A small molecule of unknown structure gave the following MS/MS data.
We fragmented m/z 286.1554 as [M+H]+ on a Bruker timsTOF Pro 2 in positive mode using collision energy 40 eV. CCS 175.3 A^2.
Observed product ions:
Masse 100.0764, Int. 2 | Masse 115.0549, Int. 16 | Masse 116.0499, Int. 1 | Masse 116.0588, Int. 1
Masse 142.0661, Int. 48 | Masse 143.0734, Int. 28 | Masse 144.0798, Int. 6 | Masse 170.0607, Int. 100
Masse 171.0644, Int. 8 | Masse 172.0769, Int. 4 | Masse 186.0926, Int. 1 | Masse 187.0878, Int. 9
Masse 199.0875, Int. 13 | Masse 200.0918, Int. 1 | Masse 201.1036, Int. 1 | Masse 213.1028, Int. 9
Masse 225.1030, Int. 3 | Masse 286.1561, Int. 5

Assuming [M+H]+, what neutral mass results? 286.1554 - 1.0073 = 285.1481 Da.
Even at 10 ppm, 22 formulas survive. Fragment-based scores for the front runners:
C7H21FN7O2P +1.0 ppm, 83%
C16H19N3O2 +1.4 ppm, 94%
C9H16FN9O +6.8 ppm, 93%
Coverage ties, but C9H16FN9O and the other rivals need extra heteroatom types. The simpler C16H19N3O2 is right (+1.4 ppm; RDBE 9).
Fragment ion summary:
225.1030 C14H13N2O+, loss of C2H7NO
213.1028 C13H13N2O+, loss of C3H7NO
199.0875 C12H11N2O+, loss of morpholine (C4H9NO)
187.0878 C11H11N2O+, loss of C5H9NO
172.0769 C11H10NO+, loss of C5H10N2O
170.0607 C11H8NO+, loss of C5H12N2O
143.0734 C10H9N+, loss of C6H11N2O2
142.0661 C10H8N+, loss of C6H12N2O2
Substructure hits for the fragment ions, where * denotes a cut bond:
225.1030 *CC(*)CNC(=O)c1ccc2nc(C)ccc2c1
213.1028 *C(*)CNC(=O)c1ccc2nc(C)ccc2c1
199.0875 *CNC(=O)c1ccc2nc(C)ccc2c1
187.0878 *NC(=O)c1ccc2nc(C)ccc2c1
This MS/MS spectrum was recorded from Cc1ccc2cc(C(=O)NCC3CNCCO3)ccc2n1, which has the formula C16H19N3O2.
